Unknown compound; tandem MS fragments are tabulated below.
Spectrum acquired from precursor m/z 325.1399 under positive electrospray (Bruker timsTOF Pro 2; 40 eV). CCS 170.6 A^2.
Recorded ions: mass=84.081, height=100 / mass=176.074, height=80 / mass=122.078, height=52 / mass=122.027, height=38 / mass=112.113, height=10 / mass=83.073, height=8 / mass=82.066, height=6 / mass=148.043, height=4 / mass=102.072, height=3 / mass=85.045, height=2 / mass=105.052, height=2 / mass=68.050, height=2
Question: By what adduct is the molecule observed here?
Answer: [M+H]+
Question: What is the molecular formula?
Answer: C13H22F2N2O3S
Question: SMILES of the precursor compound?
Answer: C1(CC(F)F)CN(C(=O)C2CCCN(S(=O)(=O)CC)C2)C1
Question: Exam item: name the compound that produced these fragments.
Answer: 3-[3-(2,2-difluoroethyl)azetidine-1-carbonyl]-1-(ethanesulfonyl)piperidine
